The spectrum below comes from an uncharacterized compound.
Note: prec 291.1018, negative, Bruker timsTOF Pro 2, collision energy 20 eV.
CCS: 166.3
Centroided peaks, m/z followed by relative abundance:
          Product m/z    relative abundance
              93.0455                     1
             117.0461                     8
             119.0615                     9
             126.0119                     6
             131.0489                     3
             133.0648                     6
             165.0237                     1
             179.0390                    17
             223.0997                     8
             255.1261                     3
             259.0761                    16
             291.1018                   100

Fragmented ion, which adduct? [M-H]-. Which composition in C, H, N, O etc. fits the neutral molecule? C14H17ClN4O. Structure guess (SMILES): COC1CC(c2ncc[nH]2)N(Cc2ccncc2Cl)C1.
